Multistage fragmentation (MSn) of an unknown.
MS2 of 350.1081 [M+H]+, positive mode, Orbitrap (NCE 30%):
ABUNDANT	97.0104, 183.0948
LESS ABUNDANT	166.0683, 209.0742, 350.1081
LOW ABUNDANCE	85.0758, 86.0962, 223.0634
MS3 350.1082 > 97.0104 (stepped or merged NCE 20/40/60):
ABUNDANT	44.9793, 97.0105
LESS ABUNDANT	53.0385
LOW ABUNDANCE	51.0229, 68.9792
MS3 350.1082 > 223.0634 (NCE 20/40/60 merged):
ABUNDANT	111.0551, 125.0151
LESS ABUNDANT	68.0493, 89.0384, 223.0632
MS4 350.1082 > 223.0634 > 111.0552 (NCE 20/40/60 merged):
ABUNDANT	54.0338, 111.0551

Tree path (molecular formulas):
C17H21ClN3OS+ -(C12H16ClN3O)-> C5H5S+
C17H21ClN3OS+ -(C6H9NS)-> C11H12ClN2O+ -(C6H5Cl)-> C5H7N2O+
- Elemental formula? C17H20ClN3OS
- Identity: 1-[(4-chlorophenyl)methyl]-3-{1-[(thiophen-3-yl)methyl]pyrrolidin-3-yl}urea
- Compound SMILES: O=C(NCc1ccc(Cl)cc1)NC1CCN(Cc2ccsc2)C1
